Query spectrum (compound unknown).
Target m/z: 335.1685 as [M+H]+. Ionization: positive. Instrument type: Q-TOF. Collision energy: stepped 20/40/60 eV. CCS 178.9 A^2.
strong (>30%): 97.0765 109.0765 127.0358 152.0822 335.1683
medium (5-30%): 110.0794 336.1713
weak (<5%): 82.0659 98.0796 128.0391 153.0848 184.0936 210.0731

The [M+H]+ assignment implies a neutral mass of 335.1685 - 1.0073 = 334.1612 Da.
37 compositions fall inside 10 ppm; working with C17H20F2N4O (+2.1 ppm; RDBE 9).
Peak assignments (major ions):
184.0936 C10H12F2N+, loss of C7H9N3O
152.0822 C7H10N3O+, loss of C10H11F2N
127.0358 C7H5F2+, loss of C10H16N4O
109.0765 C6H9N2+, loss of C11H12F2N2O
97.0765 C5H9N2+, loss of C12H12F2N2O
Cleavage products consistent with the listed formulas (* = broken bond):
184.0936 *N(Cc1ccc(F)cc1F)C1CC1
152.0822 *C(=O)NCc1cnn(C)c1C
127.0358 *Cc1ccc(F)cc1F
109.0765 *Cc1cnn(C)c1C
Compound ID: 1-cyclopropyl-1-[(2,4-difluorophenyl)methyl]-3-[(1,5-dimethyl-1H-pyrazol-4-yl)methyl]urea; molecular formula C17H20F2N4O; SMILES N(Cc1cnn(C)c1C)C(=O)N(Cc1ccc(F)cc1F)C1CC1
